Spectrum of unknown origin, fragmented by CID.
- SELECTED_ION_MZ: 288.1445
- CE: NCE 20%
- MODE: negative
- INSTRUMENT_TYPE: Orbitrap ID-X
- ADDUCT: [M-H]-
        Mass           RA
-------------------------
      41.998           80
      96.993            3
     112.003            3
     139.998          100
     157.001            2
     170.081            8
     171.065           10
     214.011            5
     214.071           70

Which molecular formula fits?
C13H23NO6
Q: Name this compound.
Boc-d-asp-otbu
Structure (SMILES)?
CC(C)(C)OC(=O)NC(CC(=O)O)C(=O)OC(C)(C)C
